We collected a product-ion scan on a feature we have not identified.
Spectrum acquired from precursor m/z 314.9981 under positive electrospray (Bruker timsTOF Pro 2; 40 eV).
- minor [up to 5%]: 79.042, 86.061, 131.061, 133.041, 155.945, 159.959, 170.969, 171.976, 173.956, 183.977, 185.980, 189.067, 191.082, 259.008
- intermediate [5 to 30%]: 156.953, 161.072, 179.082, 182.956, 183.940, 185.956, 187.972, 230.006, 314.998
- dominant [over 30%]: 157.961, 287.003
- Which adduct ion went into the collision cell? [M+H]+
- Determine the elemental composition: C11H11BrN2O4
- Please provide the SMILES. O1CCN(C(=O)c2ccncc2Br)CC1C(=O)O
